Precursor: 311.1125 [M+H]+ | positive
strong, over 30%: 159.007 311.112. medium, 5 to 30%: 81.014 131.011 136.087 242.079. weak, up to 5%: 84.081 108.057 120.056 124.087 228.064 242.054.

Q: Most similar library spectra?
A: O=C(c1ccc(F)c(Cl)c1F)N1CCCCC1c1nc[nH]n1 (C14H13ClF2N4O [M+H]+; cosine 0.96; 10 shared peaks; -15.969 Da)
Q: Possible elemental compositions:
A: C10H15N8O2P (-1.1 ppm), C14H13F3N4O (+3.5 ppm), C12H10N10O (+4.3 ppm), C9H14N10OS (-6.6 ppm), C11H17F3N4OS (-7.4 ppm); 46 CHNOPSFCl formulas within 10 ppm
Q: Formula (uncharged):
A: C14H13F3N4O
Q: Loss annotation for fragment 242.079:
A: C2H3N3
Q: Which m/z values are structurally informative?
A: 84.081 = tetrahydropyridinium (piperidine type)
Q: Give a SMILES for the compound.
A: O=C(c1ccc(F)c(F)c1F)N1CCCCC1c1nc[nH]n1
Q: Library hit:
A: 2-(1H-1,2,4-triazol-3-yl)-1-(2,3,4-trifluorobenzoyl)piperidine
Q: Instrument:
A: Bruker timsTOF Pro 2
Q: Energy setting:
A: stepped 20/40/60 eV
